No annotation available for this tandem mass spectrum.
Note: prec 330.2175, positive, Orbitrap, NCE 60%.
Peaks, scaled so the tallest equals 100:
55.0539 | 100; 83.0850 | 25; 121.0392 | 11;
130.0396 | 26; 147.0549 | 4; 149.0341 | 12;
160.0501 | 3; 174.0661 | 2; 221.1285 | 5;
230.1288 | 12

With [M+H]+ as the ion type, we get M = 330.2175 - 1.0073 = 329.2102.
My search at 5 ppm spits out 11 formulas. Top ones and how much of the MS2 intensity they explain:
C19H27N3O2 -0.3 ppm, 91%
C9H25F2N9O2 +0.9 ppm, 68%
C14H28ClN7 +2.3 ppm, 70%
C16H28FN3O3 -3.8 ppm, 71%
Most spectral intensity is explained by C19H27N3O2; it sits at -0.3 ppm with RDBE 8.
Formulas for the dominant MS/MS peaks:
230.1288 C13H16N3O+, loss of C6H12O
147.0549 C8H7N2O+, loss of C11H21NO
130.0396 C7H4N3+, loss of C12H24O2
121.0392 C6H5N2O+, loss of C13H23NO
83.0850 C6H11+, loss of C13H17N3O2
55.0539 C4H7+, loss of C15H21N3O2
These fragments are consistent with 2,6-Bis((R)-4-isobutyl-4,5-dihydrooxazol-2-yl)pyridine, C19H27N3O2 (CC(C)CC1COC(c2cccc(C3=NC(CC(C)C)CO3)n2)=N1).
